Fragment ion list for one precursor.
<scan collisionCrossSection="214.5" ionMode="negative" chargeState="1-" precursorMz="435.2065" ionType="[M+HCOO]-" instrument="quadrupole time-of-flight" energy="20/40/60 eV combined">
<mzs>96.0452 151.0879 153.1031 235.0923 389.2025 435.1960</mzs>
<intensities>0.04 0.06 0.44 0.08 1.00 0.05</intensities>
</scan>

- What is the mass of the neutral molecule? 390.2089
- What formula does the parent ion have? C21H31N4O4S-
- Which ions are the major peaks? 389.2025 C20H29N4O2S-; 235.0923 C12H15N2OS-; 153.1031 C8H13N2O-
- Fragment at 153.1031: C8H13N2O-
- From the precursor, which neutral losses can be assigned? CH2O2 (formic acid from the adduct) to 389.2025
- Molecular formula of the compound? C20H30N4O2S
- In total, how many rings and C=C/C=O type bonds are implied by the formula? 8
- What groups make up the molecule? lactam; tertiary amine; urea; piperidine; thiophene
- Elucidated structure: CN1CC2C(CCCN2C(=O)NCC2CCN(Cc3cccs3)CC2)C1=O
